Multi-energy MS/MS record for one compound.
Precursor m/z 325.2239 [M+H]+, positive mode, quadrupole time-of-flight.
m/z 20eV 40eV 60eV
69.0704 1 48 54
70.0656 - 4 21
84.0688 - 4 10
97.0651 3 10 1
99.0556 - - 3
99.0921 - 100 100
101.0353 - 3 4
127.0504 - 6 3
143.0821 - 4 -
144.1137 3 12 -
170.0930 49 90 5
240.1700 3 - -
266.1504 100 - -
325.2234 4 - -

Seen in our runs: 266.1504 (C13H20N3O3+) tops the low-energy scan, 99.0921 (C5H11N2+) tops the high-energy scan.
Assign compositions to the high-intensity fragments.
266.1504 C13H20N3O3+; 170.0930 C7H12N3O2+; 144.1137 C6H14N3O+; 99.0921 C5H11N2+; 84.0688 C4H8N2+; 70.0656 C4H8N+; 69.0704 C5H9+
Give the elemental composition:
C16H28N4O3
What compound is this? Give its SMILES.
CCCNC(=O)NC(=O)CN1CCN(C(=O)C2CCCC2)CC1
